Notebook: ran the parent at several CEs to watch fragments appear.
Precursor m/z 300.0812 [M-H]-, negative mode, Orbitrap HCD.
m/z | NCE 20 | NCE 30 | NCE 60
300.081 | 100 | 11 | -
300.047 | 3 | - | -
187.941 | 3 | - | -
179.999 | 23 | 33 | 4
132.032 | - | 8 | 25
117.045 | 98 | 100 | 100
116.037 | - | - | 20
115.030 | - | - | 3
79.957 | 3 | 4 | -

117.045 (C7H5N2-) becomes the base peak at high energy, while 300.081 (C15H14N3O2S-) holds that role at low energy.
- Can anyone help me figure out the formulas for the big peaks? 179.999 C7H4N2O2S-, 117.045 C7H5N2-, 116.037 C7H4N2-
- Determine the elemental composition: C15H15N3O2S
- Putative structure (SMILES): Cc1ccc(C)c(NS(=O)(=O)c2c[nH]c3ncccc23)c1
